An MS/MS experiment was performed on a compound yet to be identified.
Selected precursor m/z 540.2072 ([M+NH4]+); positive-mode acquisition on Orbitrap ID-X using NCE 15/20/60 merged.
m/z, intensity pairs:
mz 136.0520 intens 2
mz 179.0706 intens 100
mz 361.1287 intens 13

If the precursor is [M+NH4]+, then M = 540.2072 - 18.0338 = 522.1734 Da.
Within 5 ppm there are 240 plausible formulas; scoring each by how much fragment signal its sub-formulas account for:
C23H26N10OS2 +0.2 ppm, 100%
C19H23FN10O7 -0.3 ppm, 100%
C25H30O12 -0.7 ppm, 100%
C21H26F4N4O7 -0.7 ppm, 100%
Tied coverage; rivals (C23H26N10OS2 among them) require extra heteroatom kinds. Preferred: C25H30O12, -0.7 ppm, RDBE 11.
Subformula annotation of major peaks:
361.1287 C19H21O7+, loss of C6H13NO5
179.0706 C10H11O3+, loss of C15H23NO9
Fragment-to-structure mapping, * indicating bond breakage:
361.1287 *Oc1cc(OC(=O)c2c(C)cc(OC)cc2OC)cc(C)c1C(=O)OC
179.0706 *C(=O)c1c(C)cc(OC)cc1OC
Best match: c1(C)cc(OC)cc(OC)c1C(=O)Oc1cc(C)c(C(=O)OC)c(OC2OC(CO)C(O)C(O)C2O)c1 [C25H30O12]
Be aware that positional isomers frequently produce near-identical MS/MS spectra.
